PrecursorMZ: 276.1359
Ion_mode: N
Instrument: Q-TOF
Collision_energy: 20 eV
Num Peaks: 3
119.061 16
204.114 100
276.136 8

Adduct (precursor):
[M-H]-
Formula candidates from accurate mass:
C14H19N3O3 (+1.9 ppm), C13H24ClNO3 (-4.7 ppm), C14H19F4N (-7.9 ppm); 11 CHNOPSFCl formulas within 10 ppm
Top-ranked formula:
C14H19N3O3
What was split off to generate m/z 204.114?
C3H4O2
Calculate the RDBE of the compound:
7
Which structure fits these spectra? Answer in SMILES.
c1cnc(C2CC2)nc1C(=O)N(CCC(=O)O)C(C)C
